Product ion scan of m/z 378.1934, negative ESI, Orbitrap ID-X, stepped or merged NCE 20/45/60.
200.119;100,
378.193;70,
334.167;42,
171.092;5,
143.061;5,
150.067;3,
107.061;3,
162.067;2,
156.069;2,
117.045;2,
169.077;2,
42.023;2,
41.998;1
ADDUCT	[M-H]-
NEUTRAL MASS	379.2008
FORMULA	C21H25N5O2
FRAGMENTS	334.167 C19H20N5O-, 200.119 C12H14N3-, 171.092 C11H11N2-
SMILES	CC1Cc2c(C(=O)N3CCC(c4c[nH]c5ncccc45)CC3)n[nH]c2C(C)O1
